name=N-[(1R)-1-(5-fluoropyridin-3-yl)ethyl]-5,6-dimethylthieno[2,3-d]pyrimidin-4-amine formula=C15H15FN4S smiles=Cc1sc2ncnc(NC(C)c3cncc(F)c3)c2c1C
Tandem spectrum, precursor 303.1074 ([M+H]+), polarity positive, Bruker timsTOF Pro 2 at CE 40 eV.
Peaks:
180.0596 <100> C8H10N3S+
163.0332 <64> C8H7N2S+
124.0565 <29> C7H7FN+
153.0491 <6>
126.0381 <3>
136.0223 <2>
120.0690 <2> C7H8N2+
96.0254 <2> C5H3FN+
